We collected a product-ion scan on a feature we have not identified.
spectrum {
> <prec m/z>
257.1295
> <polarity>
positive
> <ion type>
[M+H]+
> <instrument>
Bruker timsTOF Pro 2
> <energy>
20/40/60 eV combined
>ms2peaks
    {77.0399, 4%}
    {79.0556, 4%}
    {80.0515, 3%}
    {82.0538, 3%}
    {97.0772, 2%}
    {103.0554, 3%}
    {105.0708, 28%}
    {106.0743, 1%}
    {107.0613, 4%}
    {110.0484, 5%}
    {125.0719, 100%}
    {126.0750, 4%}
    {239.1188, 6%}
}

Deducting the [M+H]+ adduct from the precursor gives 257.1295 - 1.0073 = 256.1222 Da.
With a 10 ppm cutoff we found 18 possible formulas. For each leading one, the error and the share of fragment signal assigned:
C12H17FN2O3 -0.4 ppm, 89%
C6H18FN6O2P +3.7 ppm, 32%
C15H16N2O2 +4.1 ppm, 88%
C12H20N2O2S -9.1 ppm, 88%
Tie-break: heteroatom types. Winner C15H16N2O2 (+4.1 ppm, RDBE 9); runner-up C12H17FN2O3 needs more element kinds.
Consistent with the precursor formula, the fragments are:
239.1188 C15H15N2O+, loss of water (H2O)
125.0719 C6H9N2O+, loss of C9H8O
110.0484 C5H6N2O+, loss of C10H11O
105.0708 C8H9+, loss of C7H8N2O2
77.0399 C6H5+, loss of C9H12N2O2; phenyl
Annotation: Cc1ccc(CC(=O)Nc2cccn(C)c2=O)cc1, C15H16N2O2
